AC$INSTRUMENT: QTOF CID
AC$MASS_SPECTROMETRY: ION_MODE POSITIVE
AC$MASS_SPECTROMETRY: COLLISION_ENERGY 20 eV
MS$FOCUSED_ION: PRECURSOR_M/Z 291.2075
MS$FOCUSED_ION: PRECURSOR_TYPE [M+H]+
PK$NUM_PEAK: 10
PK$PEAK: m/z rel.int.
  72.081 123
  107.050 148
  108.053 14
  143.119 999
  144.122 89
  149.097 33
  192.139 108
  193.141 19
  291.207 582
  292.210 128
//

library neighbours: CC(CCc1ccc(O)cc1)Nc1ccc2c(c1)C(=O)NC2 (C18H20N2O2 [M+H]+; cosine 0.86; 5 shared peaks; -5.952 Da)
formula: C17H26N2O2
diagnostic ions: 107.050 = hydroxybenzyl
smiles: CC(CCc1ccc(O)cc1)NC1CCN(C(C)C)C1=O
